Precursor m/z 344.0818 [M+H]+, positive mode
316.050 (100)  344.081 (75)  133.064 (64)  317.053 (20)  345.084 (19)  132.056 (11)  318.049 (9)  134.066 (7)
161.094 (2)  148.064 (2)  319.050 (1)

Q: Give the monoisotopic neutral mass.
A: 343.0739
Q: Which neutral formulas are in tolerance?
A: C15H13N5O3S (+1.8 ppm), C13H20Cl2FNO4 (-2.4 ppm), C16H6FN9 (+4.4 ppm), C9H18ClN5O5S (+8.2 ppm); 94 CHNOPSFCl formulas within 10 ppm
Q: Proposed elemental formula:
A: C15H13N5O3S
Q: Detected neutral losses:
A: C2H4 (ethylene) to 316.050
Q: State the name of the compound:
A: 3-ethyl-N-(1H-indazol-4-yl)-[1,2]oxazolo[5,4-b]pyridine-5-sulfonamide
Q: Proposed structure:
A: c12cc(S(=O)(=O)Nc3cccc4[nH]ncc34)cnc1onc2CC
Q: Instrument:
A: Bruker timsTOF Pro 2
Q: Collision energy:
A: 20 eV
Q: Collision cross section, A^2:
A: 185.8
